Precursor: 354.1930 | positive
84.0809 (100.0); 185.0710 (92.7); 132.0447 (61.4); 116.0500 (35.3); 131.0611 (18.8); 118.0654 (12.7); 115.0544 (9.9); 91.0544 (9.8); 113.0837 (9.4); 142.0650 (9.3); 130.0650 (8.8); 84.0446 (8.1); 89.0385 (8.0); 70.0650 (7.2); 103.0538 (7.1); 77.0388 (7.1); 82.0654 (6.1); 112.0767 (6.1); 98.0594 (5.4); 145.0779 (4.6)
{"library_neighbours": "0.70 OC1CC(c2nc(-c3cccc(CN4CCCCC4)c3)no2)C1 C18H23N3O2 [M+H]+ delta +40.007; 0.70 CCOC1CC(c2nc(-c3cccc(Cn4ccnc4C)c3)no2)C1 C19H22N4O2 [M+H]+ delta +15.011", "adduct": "[M+H]+", "candidate_formulas": "C13H29Cl2N7 (-1.2 ppm), C19H23N5O2 (+1.6 ppm), C18H28ClN3O2 (-3.6 ppm), C14H29FN3O4P (-6.4 ppm), C16H33ClNO3P (-8.3 ppm); 35 CHNOPSFCl formulas within 10 ppm", "formula": "C19H23N5O2", "fragments": "185.0710 C11H9N2O+; 131.0611 C8H7N2+; 84.0809 C5H10N+", "name": "(2R,6R)-2,4-dimethyl-6-(3-{3-[(2-methyl-1H-imidazol-1-yl)methyl]phenyl}-1,2,4-oxadiazol-5-yl)morpholine", "smiles": "Cc1nccn1Cc1cccc(-c2noc(C3CN(C)CC(C)O3)n2)c1", "instrument": "Bruker timsTOF Pro 2", "collision_energy": "60 eV", "ccs": "199.3"}
